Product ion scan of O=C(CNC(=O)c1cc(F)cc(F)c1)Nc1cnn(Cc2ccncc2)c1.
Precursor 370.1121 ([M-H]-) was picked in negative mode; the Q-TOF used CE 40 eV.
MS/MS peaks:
Moderate (5–30 %)	164.034 [C6H4N4O2-]; 228.090 [C11H10N5O-]
Intense (> 30 %)	81.034; 108.021; 113.022 [C6H3F2-]; 152.032 [C8H4F2N-]; 196.022 [C9H4F2NO2-]; 256.085 [C12H10N5O2-]
Collision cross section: 193.8
